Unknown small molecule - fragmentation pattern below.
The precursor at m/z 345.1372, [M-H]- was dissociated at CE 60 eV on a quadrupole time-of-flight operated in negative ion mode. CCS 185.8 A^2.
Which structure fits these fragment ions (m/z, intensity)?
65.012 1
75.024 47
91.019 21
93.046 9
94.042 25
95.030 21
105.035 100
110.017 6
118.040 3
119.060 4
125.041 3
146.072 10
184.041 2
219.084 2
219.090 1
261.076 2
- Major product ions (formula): 105.035 C7H5O-; 95.030 C6H4F-; 94.042 C4H4N3-; 91.019 C6H3O-; 75.024 C6H3-
- Propose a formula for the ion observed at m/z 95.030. C6H4F-
- What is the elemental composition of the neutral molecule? C17H19FN4O3
- Total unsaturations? 10
- Predicted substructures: amide; methoxy; aniline nitrogen; benzene ring; pyrimidine; aryl fluoride
- Best-matching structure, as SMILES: COc1cccc(C(=O)NC2CCOCC2Nc2ccncn2)c1F
